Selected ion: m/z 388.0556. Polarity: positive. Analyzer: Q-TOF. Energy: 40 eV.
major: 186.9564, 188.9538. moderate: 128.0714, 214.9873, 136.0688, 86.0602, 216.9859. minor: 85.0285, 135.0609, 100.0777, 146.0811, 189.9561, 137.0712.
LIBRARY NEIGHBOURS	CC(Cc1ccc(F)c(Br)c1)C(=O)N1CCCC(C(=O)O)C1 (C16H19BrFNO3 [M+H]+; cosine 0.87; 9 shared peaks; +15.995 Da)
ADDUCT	[M+H]+
FORMULA	C16H19BrFNO4
FRAGMENTS	214.9873 C9H9BrF+; 186.9564 C7H5BrF+; 128.0714 C6H10NO2+
SMILES	CC(Cc1ccc(F)c(Br)c1)C(=O)N1CCOC(CC(=O)O)C1
NAME	2-{4-[3-(3-bromo-4-fluorophenyl)-2-methylpropanoyl]morpholin-2-yl}acetic acid
